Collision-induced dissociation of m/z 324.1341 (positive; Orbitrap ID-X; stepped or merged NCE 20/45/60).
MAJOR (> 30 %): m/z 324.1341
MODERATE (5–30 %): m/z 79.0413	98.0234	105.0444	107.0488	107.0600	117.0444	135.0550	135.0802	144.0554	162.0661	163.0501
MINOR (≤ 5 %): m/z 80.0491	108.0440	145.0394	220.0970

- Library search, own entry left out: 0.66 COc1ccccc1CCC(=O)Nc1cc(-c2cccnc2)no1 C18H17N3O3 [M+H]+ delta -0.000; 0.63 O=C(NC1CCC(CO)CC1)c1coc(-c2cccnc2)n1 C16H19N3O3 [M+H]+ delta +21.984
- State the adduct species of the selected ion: [M+H]+
- Proposed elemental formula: C18H17N3O3
- Major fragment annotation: 135.0802 C9H11O+; 107.0488 C7H7O+; 79.0413 C5H5N+
- What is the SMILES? CCOc1ccc(CC(=O)Nc2cc(-c3cccnc3)no2)cc1
- Name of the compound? 2-(4-ETHOXYPHENYL)-N-[3-(PYRIDIN-3-YL)-1,2-OXAZOL-5-YL]ACETAMIDE
